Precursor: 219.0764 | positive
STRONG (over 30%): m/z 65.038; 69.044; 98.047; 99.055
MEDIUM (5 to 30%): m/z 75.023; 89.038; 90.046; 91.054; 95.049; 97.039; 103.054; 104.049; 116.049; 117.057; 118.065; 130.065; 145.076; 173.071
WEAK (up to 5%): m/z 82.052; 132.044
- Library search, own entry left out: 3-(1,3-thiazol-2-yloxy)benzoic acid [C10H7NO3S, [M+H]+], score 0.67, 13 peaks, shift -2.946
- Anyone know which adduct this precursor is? [M+H]+
- Formula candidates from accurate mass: C11H10N2O3 (-0.1 ppm), C9H12F2N2S (+0.9 ppm), C6H11ClN6O (+3.8 ppm); 6 CHNOPSFCl formulas within 5 ppm
- Proposed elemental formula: C11H10N2O3
- Which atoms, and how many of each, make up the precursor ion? C11H11N2O3+
- Assign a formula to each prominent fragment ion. 99.055 C4H7N2O+, 98.047 C4H6N2O+, 65.038 C5H5+
- Groups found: carboxylic acid, benzene ring, imidazole
- Best-matching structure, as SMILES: Cn1ccnc1Oc1cccc(C(=O)O)c1
- Instrument: Orbitrap ID-X
- Which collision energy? NCE 60%
